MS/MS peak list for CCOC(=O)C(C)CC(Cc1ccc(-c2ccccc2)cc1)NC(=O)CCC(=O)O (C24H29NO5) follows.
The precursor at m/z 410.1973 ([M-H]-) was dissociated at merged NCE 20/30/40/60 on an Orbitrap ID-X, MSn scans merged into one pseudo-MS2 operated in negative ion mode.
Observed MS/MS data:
moderate (5-30%): [410.1954,41.9983,55.0187,392.1851,264.1385]
major (above 30% of base peak): [99.0085,167.0864,98.0246]
